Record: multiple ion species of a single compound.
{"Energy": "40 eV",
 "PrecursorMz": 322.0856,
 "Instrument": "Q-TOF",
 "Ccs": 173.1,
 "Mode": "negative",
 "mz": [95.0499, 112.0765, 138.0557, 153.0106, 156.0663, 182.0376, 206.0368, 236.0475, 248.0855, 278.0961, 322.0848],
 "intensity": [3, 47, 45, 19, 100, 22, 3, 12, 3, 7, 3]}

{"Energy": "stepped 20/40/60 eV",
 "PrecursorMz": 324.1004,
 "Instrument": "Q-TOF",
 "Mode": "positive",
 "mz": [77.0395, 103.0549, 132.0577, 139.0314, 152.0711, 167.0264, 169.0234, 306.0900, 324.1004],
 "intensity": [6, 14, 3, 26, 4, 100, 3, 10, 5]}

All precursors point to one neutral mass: 323.0929 from 322.0856 as [M-H]-, 323.0931 from 324.1004 as [M+H]+.
- Write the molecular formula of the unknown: C16H18ClNO4
- Key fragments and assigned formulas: from the [M+H]+ precursor, 306.0900 C16H17ClNO3+; 167.0264 C9H8ClO+; 139.0314 C8H8Cl+; 103.0549 C8H7+; 77.0395 C6H5+
- Compound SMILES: O=C(O)C1CCC(C(=O)NCc2cc(Cl)cc3c2OCC3)C1
